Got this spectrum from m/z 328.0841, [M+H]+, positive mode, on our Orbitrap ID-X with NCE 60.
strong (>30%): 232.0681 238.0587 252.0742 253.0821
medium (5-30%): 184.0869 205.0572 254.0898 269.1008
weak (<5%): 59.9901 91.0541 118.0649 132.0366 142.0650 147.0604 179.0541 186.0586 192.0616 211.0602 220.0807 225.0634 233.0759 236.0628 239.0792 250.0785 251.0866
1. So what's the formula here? C13H12F3N5S
2. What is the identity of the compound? 2-Thiosemicarbazido-6-(m-tolyl)-4-(trifluoromethyl)pyrimidine
3. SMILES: Cc1cccc(-c2cc(C(F)(F)F)nc(NNC(N)=S)n2)c1
